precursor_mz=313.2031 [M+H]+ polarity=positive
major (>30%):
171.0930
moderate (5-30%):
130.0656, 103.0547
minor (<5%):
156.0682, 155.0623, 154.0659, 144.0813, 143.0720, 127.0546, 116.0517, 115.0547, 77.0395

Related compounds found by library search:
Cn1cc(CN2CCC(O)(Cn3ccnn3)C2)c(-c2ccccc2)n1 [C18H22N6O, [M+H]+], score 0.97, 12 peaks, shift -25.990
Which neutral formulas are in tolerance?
C15H25FN4O2 (-1.1 ppm), C18H24N4O (+2.6 ppm), C15H28N4OS (-8.2 ppm); 19 CHNOPSFCl formulas within 10 ppm
Chemical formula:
C18H24N4O
Annotated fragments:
171.0930 C11H11N2+; 154.0659 C11H8N+
Molecular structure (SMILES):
Cn1cc(CN(CC(N)=O)C2CCCC2)c(-c2ccccc2)n1
Which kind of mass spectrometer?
Bruker timsTOF Pro 2
CE:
20/40/60 eV combined
Collision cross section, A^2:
173.2
